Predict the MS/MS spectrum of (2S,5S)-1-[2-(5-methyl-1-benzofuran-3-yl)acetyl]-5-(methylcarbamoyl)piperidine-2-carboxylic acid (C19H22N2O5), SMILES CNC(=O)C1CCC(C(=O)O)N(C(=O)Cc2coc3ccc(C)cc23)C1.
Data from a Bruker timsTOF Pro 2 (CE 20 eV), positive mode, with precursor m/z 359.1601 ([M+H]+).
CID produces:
313.1549	100
187.1084	55
282.1129	26
173.0601	20
141.1029	20
341.1500	17
295.1439	13
254.1184	5
Ion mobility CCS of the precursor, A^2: 177.4
